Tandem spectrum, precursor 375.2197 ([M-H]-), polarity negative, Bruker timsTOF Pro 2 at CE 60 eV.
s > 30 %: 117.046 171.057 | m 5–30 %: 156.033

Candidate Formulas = C23H28N4O (+1.8 ppm), C14H31F3N4O4 (-7.3 ppm), C20H38ClO2P (-7.5 ppm), C15H29FN6O4 (+9.4 ppm); 38 CHNOPSFCl formulas within 10 ppm
Formula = C23H28N4O
Name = N-(3-cyanophenyl)-2-[methyl({[2-(piperidin-1-yl)phenyl]methyl})amino]propanamide
Smiles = CC(C(=O)Nc1cccc(C#N)c1)N(C)Cc1ccccc1N1CCCCC1
